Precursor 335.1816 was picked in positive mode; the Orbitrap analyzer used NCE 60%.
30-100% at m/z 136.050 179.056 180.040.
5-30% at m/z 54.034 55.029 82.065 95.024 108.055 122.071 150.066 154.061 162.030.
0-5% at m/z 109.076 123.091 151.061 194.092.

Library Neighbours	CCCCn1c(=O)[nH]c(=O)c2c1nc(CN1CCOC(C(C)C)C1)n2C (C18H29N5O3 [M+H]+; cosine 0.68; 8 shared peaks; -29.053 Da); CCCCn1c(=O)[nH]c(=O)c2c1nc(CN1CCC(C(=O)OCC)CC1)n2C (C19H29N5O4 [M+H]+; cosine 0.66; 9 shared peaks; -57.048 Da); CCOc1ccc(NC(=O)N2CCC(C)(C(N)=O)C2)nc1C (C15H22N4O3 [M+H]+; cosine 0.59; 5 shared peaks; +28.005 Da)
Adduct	[M+H]+
Candidate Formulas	C20H24F2O2 (-0.3 ppm), C15H25ClF2N4 (+2.2 ppm), C15H22N6O3 (-3.0 ppm), C15H27F5S (-3.1 ppm), C16H31O3PS (+3.5 ppm); 18 CHNOPSFCl formulas within 5 ppm
Formula	C15H22N6O3
Fragments	179.056 C7H7N4O2+; 162.030 C7H4N3O2+; 82.065 C5H8N+; 55.029 C2H3N2+; 54.034 C3H4N+
Smiles	CCCCn1c(=O)[nH]c(=O)c2c1nc(CN1CCNC(=O)C1)n2C
